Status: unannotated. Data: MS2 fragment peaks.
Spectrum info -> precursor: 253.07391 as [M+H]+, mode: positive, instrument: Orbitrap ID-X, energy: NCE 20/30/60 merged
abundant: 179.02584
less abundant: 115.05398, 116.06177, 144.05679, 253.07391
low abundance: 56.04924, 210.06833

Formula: C12H13ClN2O2
Smiles: CN1C(=O)NC2CC1(C)Oc1ccc(Cl)cc12
